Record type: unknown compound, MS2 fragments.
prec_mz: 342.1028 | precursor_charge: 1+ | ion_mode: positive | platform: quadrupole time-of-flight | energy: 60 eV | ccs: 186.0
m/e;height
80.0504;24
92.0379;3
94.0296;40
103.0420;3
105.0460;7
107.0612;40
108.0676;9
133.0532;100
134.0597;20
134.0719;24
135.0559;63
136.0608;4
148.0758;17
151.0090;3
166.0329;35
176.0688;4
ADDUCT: [M+H]+
FORMULA: C16H15N5O2S
SMILES: COc1ccc(-c2nsc(NC(=O)c3cnc(C)nc3C)n2)cc1
